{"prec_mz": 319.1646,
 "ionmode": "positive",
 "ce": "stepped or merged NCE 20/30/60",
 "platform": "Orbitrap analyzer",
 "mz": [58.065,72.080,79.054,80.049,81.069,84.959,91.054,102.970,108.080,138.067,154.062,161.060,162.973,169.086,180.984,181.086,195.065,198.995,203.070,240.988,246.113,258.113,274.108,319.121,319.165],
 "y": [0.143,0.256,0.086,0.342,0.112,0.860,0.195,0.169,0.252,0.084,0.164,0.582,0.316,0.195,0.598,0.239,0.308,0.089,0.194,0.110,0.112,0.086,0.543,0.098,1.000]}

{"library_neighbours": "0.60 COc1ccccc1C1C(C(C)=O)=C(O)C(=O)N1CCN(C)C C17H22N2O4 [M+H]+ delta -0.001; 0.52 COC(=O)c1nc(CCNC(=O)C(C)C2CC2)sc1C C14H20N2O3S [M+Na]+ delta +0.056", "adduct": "[M+H]+", "formula": "C17H22N2O4", "precursor_ion": "C17H23N2O4+", "fragments": "274.108 C15H16NO4+; 195.065 C10H11O4+; 80.049 C5H6N+", "groups": "amide, methoxy, benzene ring", "smiles": "COc1cc(C(=O)NN=CC2CC=CCC2)cc(OC)c1OC", "name": "N'-(3-cyclohexen-1-ylmethylene)-3,4,5-trimethoxybenzohydrazide"}
